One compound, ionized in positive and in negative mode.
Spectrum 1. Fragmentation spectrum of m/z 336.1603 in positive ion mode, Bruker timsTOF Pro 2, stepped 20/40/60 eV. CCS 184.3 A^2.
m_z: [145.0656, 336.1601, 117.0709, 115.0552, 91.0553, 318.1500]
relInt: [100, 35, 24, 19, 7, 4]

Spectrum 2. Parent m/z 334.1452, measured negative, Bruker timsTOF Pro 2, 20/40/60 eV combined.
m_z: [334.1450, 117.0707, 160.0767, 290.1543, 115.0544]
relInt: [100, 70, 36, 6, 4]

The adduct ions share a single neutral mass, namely 335.1530 from 336.1603 as [M+H]+, 335.1525 from 334.1452 as [M-H]-.
{"formula": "C21H21NO3", "fragments": "from the [M-H]- precursor, 290.1543 C20H20NO-, 160.0767 C10H10NO-, 117.0707 C9H9-, 115.0544 C9H7-", "smiles": "O=C(O)C1CN(C(=O)c2ccc3c(c2)CCC3)CC1c1ccccc1", "name": "rac-(3R,4R)-1-(2,3-dihydro-1H-indene-5-carbonyl)-4-phenylpyrrolidine-3-carboxylic acid"}
